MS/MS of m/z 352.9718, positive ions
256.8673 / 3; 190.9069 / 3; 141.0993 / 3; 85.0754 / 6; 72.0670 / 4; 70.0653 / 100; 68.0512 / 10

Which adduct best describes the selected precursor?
[M+H]+
Proposed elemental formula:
C11H14BrClN2O2S
Formula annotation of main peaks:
85.0754 C4H9N2+, 72.0670 C3H8N2+, 70.0653 C4H8N+, 68.0512 C4H6N+
Inferred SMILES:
CN(C1CCNC1)S(=O)(=O)c1ccc(Br)cc1Cl
MS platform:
Bruker timsTOF Pro 2
CE:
40 eV
CCS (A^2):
166.9
